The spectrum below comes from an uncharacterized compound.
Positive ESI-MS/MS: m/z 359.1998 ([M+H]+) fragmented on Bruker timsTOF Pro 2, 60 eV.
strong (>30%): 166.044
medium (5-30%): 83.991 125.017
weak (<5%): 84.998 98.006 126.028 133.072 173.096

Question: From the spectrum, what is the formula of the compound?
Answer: C18H26N6S
Question: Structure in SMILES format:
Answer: n12nc(C)sc1nc(C)c2CN1CCCCCC1c1c(C)n[nH]c1C
